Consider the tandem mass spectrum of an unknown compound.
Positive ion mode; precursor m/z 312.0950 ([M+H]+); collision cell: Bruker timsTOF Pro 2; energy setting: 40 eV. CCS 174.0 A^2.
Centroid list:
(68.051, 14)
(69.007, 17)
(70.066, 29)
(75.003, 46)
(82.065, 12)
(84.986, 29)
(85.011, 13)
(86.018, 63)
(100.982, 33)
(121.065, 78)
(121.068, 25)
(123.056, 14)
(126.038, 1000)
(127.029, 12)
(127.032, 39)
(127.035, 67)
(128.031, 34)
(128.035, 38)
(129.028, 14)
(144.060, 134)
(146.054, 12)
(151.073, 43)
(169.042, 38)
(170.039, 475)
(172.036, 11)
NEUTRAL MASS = 311.0875
FORMULA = C12H17N5OS2
SMILES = CCCc1nnc(NC(=O)NCc2nc(C)c(C)s2)s1
NAME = 1-[(4,5-dimethyl-1,3-thiazol-2-yl)methyl]-3-(5-propyl-1,3,4-thiadiazol-2-yl)urea
